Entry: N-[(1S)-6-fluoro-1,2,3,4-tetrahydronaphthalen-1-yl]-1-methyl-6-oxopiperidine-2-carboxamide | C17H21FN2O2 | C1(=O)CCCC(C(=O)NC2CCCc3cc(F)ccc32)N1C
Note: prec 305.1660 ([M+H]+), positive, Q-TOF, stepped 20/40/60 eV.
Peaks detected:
LOW, 0-5%	305.166 [C17H22FN2O2+], 147.061 [C10H8F+], 129.070 [C10H9+], 84.081 [C5H10N+]
MID, 5-30%	157.098 [C7H13N2O2+], 112.076 [C6H10NO+], 134.053 [C9H7F+]
HIGH, 30-100%	149.077 [C10H10F+], 109.045 [C7H6F+]
CCS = 176.7
